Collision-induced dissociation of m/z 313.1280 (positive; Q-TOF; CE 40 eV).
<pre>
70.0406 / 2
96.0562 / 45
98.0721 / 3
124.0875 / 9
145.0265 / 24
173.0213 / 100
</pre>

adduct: [M+H]+
candidate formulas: C16H19ClF2N2 (+0.8 ppm), C14H15F3N4O (+3.0 ppm), C11H22ClFN4OS (+6.5 ppm); 41 CHNOPSFCl formulas within 10 ppm
formula: C14H15F3N4O
groups: amide, benzene ring, aryl fluoride
smiles: CCn1ncnc1C(C)NC(=O)c1ccc(F)c(C(F)F)c1
